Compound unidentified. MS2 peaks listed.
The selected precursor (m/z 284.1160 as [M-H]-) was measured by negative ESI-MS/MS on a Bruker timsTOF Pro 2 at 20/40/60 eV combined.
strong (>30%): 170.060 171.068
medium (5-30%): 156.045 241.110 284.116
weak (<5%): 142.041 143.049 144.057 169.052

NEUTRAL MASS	285.1226
PRECURSOR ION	C14H14N5O2-
FRAGMENTS	241.110 C13H13N4O-; 171.068 C9H7N4-; 169.052 C9H5N4-
NEUTRAL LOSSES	CHNO (isocyanic acid) to 241.110
FORMULA	C14H15N5O2
RDBE	10
GROUPS	amide; benzene ring; imidazole
SMILES	Cc1cc(-c2noc(C(C)(C)C(N)=O)n2)cc2nc[nH]c12
